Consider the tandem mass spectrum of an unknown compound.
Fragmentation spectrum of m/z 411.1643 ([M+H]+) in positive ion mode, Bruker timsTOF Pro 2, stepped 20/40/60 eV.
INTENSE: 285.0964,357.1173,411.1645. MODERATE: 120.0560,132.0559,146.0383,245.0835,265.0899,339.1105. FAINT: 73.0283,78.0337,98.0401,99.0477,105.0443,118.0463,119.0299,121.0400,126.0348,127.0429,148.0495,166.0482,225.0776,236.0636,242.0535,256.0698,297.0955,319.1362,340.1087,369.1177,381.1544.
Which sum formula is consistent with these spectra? C19H21F3N4O3. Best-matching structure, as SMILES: O=C(CCOCC1CC1)N1CCC(c2nc(-c3cccnc3)no2)(C(F)(F)F)C1.
